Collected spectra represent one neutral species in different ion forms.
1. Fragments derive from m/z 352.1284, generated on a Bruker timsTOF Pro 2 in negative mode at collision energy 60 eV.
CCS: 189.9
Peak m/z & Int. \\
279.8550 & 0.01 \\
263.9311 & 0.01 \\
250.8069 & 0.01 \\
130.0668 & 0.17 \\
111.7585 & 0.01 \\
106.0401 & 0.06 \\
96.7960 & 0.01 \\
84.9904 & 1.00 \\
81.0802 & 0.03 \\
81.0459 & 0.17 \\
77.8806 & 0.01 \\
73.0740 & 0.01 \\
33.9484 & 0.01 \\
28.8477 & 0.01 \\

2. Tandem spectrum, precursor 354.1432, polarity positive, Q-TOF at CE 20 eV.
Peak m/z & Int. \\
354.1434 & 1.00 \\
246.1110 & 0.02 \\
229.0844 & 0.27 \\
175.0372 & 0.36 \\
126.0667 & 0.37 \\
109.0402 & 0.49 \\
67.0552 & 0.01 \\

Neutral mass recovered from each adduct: 353.1357 from 352.1284 as [M-H]-; 353.1359 from 354.1432 as [M+H]+.
formula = C17H18F3N3O2
fragments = from the [M+H]+ precursor, 229.0844 C12H12F3O+; 175.0372 C8H6F3O+; 126.0667 C5H8N3O+
smiles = Cc1c[nH]nc1C(=O)NCC1(c2cccc(OC(F)(F)F)c2)CCC1
